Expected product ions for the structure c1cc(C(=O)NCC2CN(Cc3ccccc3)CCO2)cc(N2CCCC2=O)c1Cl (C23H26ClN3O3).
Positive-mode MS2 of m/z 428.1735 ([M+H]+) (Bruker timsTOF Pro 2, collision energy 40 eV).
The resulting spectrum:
| m/z | rel. int. | ion |
|---|---|---|
| 91.054 | 999 | C7H7+ |
| 98.060 | 92 | C5H8NO+ |
| 158.061 | 37 | C10H8NO+ |
| 176.108 | 27 | C11H14NO+ |
| 186.056 | 24 | C11H8NO2+ |
| 190.123 | 100 | C12H16NO+ |
| 222.032 | 337 | C11H9ClNO2+ |
| 428.173 | 48 | C23H27ClN3O3+ |
CCS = 193.6
